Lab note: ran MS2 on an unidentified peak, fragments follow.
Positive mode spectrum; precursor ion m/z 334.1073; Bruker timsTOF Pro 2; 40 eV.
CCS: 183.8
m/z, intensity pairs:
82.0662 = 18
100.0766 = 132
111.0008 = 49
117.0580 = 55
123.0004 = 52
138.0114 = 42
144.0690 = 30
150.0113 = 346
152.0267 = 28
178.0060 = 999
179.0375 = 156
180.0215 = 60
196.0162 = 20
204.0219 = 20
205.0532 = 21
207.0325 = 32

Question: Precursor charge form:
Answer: [M+H]+
Question: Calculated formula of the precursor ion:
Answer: C15H17ClN5O2+
Question: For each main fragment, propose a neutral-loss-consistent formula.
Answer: 111.0008 C6H4Cl+, 100.0766 C5H10NO+
Question: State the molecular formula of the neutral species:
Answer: C15H16ClN5O2
Question: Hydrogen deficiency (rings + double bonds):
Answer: 10
Question: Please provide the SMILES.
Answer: CCNC(=O)C1CN(C(=O)c2cn(-c3cccc(Cl)c3)nn2)C1
